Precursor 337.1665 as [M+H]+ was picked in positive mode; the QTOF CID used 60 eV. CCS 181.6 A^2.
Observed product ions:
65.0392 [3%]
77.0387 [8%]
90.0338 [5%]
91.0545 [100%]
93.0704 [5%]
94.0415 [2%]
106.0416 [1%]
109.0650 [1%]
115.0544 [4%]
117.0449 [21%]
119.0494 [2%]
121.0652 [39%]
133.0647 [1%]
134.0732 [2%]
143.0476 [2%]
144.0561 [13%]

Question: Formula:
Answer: C19H20N4O2
Question: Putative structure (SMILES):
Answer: COc1ccccc1C(C)CNC(=O)c1cccc(-n2cccn2)n1
